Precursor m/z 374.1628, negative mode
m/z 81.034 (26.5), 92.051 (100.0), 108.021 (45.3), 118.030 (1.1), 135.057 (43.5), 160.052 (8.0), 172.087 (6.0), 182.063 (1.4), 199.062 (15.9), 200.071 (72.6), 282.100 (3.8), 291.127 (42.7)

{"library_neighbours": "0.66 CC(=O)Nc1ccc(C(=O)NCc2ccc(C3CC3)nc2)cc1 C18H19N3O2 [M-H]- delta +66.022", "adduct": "[M-H]-", "candidate_formulas": "C14H27F2NO8 (-1.1 ppm), C21H21N5O2 (+1.5 ppm), C15H31F2NO3S2 (-3.4 ppm); 71 CHNOPSFCl formulas within 10 ppm", "formula": "C21H21N5O2", "smiles": "O=C(Nc1ccc(C(=O)Nc2ccn(Cc3ccccc3)n2)cc1)NC1CC1", "instrument": "Bruker timsTOF Pro 2", "collision_energy": "40 eV", "ccs": "210.9"}
